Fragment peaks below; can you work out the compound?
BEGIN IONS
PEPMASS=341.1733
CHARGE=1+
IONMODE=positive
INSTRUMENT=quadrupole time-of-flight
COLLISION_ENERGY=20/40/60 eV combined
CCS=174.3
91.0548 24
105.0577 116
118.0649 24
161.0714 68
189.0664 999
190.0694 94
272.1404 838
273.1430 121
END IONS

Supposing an [M+H]+ ion, M works out to 341.1733 - 1.0073 = 340.1660 Da.
Elemental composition C17H20N6O2 (+3.7 ppm, RDBE 11), picked from 45 formulas within 10 ppm.
Key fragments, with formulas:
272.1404 C15H18N3O2+, loss of C2H3N3
189.0664 C10H9N2O2+, loss of C7H12N4
161.0714 C9H9N2O+, loss of C8H12N4O
105.0577 C7H7N+, loss of C10H14N5O2
The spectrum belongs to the C17H20N6O2 compound O=C1NCCN1c1ccc(C(=O)N2CCCC2Cn2ccnn2)cc1.
